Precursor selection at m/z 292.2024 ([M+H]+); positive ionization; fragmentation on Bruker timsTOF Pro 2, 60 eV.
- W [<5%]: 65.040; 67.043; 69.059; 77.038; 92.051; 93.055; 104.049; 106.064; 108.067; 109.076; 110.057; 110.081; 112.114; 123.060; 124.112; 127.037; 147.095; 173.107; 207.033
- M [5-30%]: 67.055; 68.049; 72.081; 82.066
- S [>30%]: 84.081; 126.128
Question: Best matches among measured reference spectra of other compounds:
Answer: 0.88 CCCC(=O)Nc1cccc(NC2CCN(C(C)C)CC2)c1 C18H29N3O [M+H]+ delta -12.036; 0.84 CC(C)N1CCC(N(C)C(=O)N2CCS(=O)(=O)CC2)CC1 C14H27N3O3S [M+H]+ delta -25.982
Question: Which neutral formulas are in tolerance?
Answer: C16H25N3O2 (+1.5 ppm), C11H26ClN7 (+4.5 ppm), C15H30ClNO2 (-4.8 ppm), C9H22FN9O (+6.8 ppm); 8 CHNOPSFCl formulas within 10 ppm
Question: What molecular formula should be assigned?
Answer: C16H25N3O2
Question: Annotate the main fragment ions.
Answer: 126.128 C8H16N+, 84.081 C5H10N+, 82.066 C5H8N+, 68.049 C4H6N+, 67.055 C5H7+
Question: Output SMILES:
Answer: CC(C)N1CCC(Nc2cccc(NC(=O)CO)c2)CC1
